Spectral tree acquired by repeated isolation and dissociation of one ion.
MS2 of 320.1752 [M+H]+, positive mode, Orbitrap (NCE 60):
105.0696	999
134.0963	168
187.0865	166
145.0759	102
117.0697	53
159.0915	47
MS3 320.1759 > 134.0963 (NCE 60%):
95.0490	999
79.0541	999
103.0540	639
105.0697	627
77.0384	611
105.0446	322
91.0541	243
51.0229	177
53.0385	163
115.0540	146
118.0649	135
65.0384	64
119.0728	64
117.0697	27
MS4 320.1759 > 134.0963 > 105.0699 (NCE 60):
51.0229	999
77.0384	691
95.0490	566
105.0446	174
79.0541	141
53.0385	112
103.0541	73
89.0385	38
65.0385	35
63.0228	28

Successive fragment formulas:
C20H22N3O+ -(C11H10N2O)-> C9H12N+ -(CH3N)-> C8H9+
Molecular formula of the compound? C20H21N3O. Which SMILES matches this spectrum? C1(c2nc3ccccc3n2C)CC(=O)N(CCc2ccccc2)C1.
